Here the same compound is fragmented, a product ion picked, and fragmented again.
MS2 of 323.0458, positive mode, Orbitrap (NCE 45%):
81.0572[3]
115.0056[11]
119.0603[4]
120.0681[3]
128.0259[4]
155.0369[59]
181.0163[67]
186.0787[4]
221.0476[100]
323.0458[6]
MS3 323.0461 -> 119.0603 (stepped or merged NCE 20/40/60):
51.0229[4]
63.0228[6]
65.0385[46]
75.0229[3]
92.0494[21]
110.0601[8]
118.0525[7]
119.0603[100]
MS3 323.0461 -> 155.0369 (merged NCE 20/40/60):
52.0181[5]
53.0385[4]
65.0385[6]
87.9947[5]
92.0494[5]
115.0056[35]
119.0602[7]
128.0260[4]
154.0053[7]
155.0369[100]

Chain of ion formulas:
C14H13Cl2N4O+ -(C7H6Cl2N2O)-> C7H7N2+
C14H13Cl2N4O+ -(C7H5ClN2O)-> C7H8ClN2+
- Adduct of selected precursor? [M+H]+
- What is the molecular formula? C14H12Cl2N4O
- Best-matching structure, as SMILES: Clc1ccc2oc(N3CC(Cn4cc(Cl)cn4)C3)nc2c1
